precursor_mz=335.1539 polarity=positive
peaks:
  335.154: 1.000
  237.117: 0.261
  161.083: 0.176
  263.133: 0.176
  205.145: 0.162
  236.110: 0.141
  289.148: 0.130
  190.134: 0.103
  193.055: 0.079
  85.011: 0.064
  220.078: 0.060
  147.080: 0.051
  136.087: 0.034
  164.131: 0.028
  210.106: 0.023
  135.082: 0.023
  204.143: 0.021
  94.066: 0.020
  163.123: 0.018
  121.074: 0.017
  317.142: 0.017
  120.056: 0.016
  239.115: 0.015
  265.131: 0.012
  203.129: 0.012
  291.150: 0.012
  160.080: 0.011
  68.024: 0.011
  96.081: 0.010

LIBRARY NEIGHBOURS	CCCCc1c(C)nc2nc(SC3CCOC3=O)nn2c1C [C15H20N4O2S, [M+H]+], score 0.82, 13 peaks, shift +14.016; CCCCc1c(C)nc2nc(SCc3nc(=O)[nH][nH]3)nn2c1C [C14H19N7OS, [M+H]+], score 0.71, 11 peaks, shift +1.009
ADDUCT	[M+H]+
CANDIDATE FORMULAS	C16H22N4O2S (+0.8 ppm), C11H25F2N2O5P (-0.9 ppm), C15H26O6S (+4.8 ppm), C12H22N4O7 (-6.7 ppm), C10H22ClF3N6O (-8.8 ppm); 51 CHNOPSFCl formulas within 10 ppm
FORMULA	C16H22N4O2S
RDBE	8
SMILES	c1(SC2CC(C)OC2=O)nc2nc(C)c(CCCC)c(C)n2n1
INSTRUMENT	Bruker timsTOF Pro 2
COLLISION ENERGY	stepped 20/40/60 eV
CCS	181.2
